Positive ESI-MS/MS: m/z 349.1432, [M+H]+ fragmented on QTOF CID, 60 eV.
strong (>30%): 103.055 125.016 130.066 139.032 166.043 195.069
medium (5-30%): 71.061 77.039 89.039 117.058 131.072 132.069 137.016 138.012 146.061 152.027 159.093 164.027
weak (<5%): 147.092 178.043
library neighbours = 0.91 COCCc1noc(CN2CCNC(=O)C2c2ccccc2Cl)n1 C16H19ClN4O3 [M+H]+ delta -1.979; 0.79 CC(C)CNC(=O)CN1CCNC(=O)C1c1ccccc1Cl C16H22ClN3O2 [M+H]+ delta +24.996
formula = C17H21ClN4O2
precursor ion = C17H22ClN4O2+
smiles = C1CN(Cc2nc(CCCC)no2)C(c2ccccc2Cl)C(=O)N1
